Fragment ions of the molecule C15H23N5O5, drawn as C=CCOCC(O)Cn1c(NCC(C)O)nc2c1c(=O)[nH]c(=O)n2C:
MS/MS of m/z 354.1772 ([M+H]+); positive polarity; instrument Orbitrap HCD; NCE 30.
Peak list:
178.0608  148
195.0747  247 (C7H9N5O2+)
196.0823  183 (C7H10N5O2+)
220.0828  230 (C9H10N5O2+)
222.0983  345 (C9H12N5O2+)
239.1011  335
240.1088  232 (C9H14N5O3+)
268.1042  221 (C10H14N5O4+)
269.1120  140
278.1247  275 (C12H16N5O3+)
282.1200  132 (C11H16N5O4+)
295.1273  132
296.1355  430 (C12H18N5O4+)
313.1382  999 (C12H19N5O5+)
336.1667  247 (C15H22N5O4+)
354.1773  889 (C15H24N5O5+)
